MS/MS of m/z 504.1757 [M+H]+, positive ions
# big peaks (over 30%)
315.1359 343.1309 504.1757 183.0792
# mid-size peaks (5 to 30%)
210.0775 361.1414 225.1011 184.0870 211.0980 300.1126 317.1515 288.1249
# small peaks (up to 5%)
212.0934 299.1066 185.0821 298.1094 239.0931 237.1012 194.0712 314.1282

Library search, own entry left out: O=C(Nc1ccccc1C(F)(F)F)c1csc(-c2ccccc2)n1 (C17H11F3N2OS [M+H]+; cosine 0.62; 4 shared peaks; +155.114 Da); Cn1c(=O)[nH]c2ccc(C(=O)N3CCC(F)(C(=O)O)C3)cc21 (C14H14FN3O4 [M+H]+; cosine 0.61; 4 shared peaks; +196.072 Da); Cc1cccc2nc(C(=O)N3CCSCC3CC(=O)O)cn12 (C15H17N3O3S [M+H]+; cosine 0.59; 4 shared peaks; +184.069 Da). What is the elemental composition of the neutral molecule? C26H20F3N7O. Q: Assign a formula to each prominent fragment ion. 225.1011 C14H13N2O+, 212.0934 C11H10N5+, 210.0775 C11H8N5+. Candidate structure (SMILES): Cc1ccc(C(=O)Nc2cccc(C(F)(F)F)c2)cc1Nc1nc(-c2cccnc2)nc2nn(C)cc12. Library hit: NVP-BHG712 isomer. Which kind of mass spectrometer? Orbitrap ID-X. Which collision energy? stepped or merged NCE 20/45/60.
